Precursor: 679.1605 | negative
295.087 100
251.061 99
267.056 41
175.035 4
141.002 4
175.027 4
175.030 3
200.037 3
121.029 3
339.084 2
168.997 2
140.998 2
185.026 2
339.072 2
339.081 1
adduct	[2M-H]-
formula	C13H16N4O5S
smiles	c1(S(=O)(=O)NCc2cnnn2C)ccc(OCC)c(C(=O)O)c1
instrument	Bruker timsTOF Pro 2
collision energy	40 eV
ccs	241.7
